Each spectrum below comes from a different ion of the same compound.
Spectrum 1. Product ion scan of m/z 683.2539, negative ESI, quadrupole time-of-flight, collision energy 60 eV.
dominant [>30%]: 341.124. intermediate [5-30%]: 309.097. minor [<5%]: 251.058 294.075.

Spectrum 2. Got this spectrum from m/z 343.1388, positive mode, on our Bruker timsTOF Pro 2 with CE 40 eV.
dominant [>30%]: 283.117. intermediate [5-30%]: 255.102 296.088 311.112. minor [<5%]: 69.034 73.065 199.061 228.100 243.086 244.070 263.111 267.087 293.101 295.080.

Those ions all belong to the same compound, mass 342.1306 from 683.2539 as [2M-H]-; 342.1315 from 343.1388 as [M+H]+.
Elemental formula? C15H17F3N4O2
Major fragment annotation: from the [2M-H]- precursor, 341.124 C15H16F3N4O2-, 309.097 C14H12F3N4O-
Candidate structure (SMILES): COC(C)(C)C(=O)Nc1cc(-c2n[nH]c(C)n2)cc(C(F)(F)F)c1
